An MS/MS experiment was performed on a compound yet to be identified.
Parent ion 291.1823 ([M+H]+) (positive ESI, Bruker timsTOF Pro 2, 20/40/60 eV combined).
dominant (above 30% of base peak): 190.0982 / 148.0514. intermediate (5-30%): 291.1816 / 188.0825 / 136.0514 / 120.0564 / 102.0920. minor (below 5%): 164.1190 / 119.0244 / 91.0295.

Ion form [M+H]+; neutral M computed as 291.1823 - 1.0073 = 290.1750.
Mass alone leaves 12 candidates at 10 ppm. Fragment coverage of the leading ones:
C12H23FN4O3 -1.4 ppm, 97%
C15H22N4O2 +2.6 ppm, 100%
C13H27N2O3P -3.1 ppm, 97%
Result: C15H22N4O2 (+2.6 ppm, RDBE 7). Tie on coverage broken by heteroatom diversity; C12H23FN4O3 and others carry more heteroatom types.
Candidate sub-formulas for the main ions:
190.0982 C10H12N3O+, loss of C5H11NO
148.0514 C7H6N3O+, loss of C8H17NO
136.0514 C6H6N3O+, loss of C9H17NO
120.0564 C6H6N3+, loss of C9H17NO2
102.0920 C5H12NO+, loss of C10H11N3O
So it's c1ccc(NC(=O)N2CCCC2CO)c(N2CCCC2)n1, which fits C15H22N4O2.
